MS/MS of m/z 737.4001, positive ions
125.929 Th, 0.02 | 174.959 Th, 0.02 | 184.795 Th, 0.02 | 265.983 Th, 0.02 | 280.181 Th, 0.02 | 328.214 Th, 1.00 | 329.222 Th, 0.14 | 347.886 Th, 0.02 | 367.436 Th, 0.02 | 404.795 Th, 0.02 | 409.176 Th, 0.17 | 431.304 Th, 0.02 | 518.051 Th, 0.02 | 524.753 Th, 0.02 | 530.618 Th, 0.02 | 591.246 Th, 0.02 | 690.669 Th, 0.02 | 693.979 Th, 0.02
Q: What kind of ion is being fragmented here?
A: [2M+H]+
Q: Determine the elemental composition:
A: C19H24N6O2
Q: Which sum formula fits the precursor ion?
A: C38H49N12O4+
Q: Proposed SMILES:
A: O=C(CCn1cncn1)N1CCN(C2CCN(c3ccccc3)C2=O)CC1
Q: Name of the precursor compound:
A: 1-phenyl-3-{4-[3-(1H-1,2,4-triazol-1-yl)propanoyl]piperazin-1-yl}pyrrolidin-2-one
Q: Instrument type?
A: Bruker timsTOF Pro 2
Q: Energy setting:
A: 40 eV
Q: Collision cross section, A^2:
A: 243.7
